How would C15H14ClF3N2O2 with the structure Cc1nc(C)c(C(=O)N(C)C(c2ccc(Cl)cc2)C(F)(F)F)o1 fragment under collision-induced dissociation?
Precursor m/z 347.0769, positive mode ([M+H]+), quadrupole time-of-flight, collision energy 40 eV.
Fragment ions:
strong (>30%): 97.0523
medium (5-30%): 84.0444 347.0771 111.0680 193.0035 126.0793 125.0472 124.0397 83.0602 222.0288 96.0444
weak (<5%): 153.0664 154.0738 143.0061 149.0158 166.0418 155.0808 111.0559 194.0367
CCS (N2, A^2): 179.1
